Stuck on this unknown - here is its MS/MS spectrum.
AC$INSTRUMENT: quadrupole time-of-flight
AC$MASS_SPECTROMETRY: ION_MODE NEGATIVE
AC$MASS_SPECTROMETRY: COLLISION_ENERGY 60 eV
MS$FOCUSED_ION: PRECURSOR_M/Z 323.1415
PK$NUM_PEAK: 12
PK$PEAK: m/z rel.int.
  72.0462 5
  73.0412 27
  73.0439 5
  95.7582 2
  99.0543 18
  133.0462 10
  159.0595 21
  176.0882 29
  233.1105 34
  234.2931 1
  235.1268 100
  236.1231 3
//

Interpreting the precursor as [M+HCOO]- gives M = 323.1415 - 44.9982, i.e. 278.1433 Da.
14 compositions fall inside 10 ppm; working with C15H19FN2O2 (+0.9 ppm; RDBE 7).
Candidate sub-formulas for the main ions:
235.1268 C13H16FN2O-, loss of C3H4O3
233.1105 C13H14FN2O-, loss of C3H6O3
176.0882 C11H11FN-, loss of C5H9NO4
133.0462 C9H6F-, loss of C7H14N2O4
73.0412 C2H5N2O-, loss of C14H15FO3
Rough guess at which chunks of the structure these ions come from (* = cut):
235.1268 *NCC(=O)NC1CCC(c2ccc(F)cc2)C1
233.1105 *NCC(=O)NC1CCC(c2ccc(F)cc2)C1
176.0882 *NC1CCC(c2ccc(F)cc2)C1
73.0412 *NCC(=O)N*
We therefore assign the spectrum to CC(=O)NCC(=O)NC1CCC(c2ccc(F)cc2)C1, a compound of formula C15H19FN2O2.
